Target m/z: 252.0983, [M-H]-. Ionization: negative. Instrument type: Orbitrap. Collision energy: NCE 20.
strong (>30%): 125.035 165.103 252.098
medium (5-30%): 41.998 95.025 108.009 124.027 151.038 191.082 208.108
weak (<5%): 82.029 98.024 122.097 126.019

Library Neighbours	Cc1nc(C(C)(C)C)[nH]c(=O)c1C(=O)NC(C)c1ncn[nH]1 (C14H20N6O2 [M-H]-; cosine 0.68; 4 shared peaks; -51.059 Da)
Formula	C11H15N3O4
Fragments	125.035 C5H5N2O2-; 124.027 C5H4N2O2-; 41.998 CNO-
Smiles	c1(=O)ccc(C(=O)NC(CC(C)C)C(=O)O)n[nH]1
